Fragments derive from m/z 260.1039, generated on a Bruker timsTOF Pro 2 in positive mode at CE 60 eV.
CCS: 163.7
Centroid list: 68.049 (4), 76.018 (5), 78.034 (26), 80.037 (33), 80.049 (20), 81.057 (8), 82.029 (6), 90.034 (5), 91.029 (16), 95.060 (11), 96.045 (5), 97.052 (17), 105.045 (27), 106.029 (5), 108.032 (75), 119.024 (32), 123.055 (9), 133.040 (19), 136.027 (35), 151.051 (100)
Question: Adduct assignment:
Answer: [M+H]+
Question: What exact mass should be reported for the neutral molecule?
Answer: 259.0957
Question: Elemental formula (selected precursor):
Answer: C13H14N3O3+
Question: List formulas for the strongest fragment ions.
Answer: 151.051 C7H7N2O2+, 136.027 C6H4N2O2+, 119.024 C6H3N2O+, 108.032 C5H4N2O+, 105.045 C6H5N2+, 80.049 C5H6N+, 80.037 C4H4N2+, 78.034 C5H4N+
Question: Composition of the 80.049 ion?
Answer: C5H6N+
Question: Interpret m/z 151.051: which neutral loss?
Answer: C6H7NO
Question: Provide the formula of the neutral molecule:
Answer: C13H13N3O3
Question: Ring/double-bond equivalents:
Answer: 9
Question: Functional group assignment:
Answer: amide, pyridine
Question: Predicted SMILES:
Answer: Cn1cc(NC(=O)c2cc(C3CC3)on2)ccc1=O
